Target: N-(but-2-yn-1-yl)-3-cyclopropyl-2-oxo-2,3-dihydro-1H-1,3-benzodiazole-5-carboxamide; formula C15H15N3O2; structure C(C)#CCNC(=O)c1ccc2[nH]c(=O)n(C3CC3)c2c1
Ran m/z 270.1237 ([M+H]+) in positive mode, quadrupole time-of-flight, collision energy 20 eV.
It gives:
175.0871 : 8 "C10H11N2O+"
200.0817 : 3 "C11H10N3O+"
201.0666 : 100 "C11H9N2O2+"
270.1241 : 29 "C15H16N3O2+"
